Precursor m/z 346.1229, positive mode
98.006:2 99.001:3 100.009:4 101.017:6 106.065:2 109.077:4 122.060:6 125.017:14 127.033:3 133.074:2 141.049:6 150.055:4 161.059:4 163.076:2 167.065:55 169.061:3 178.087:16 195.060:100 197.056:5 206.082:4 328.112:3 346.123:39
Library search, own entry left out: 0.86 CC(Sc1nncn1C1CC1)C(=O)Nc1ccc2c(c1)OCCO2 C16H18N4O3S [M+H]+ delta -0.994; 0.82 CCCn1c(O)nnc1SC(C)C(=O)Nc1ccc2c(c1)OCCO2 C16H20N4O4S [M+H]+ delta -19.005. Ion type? [M+H]+. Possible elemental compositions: C17H19N3O3S (+2.6 ppm), C12H19F4N3O2S (+6.4 ppm), C19H20ClNO3 (+7.1 ppm), C14H23N3O3S2 (-7.1 ppm); 73 CHNOPSFCl formulas within 10 ppm. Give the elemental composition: C17H19N3O3S. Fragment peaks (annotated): 195.060 C9H11N2OS+; 178.087 C10H12NO2+; 167.065 C8H11N2S+; 150.055 C8H8NO2+; 141.049 C6H9N2S+; 125.017 C5H5N2S+; 122.060 C7H8NO+; 101.017 C3H5N2S+. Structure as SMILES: CC(Sc1nccn1C1CC1)C(=O)Nc1ccc2c(c1)OCCO2. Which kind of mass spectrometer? Bruker timsTOF Pro 2. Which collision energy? 20/40/60 eV combined. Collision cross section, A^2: 185.9.
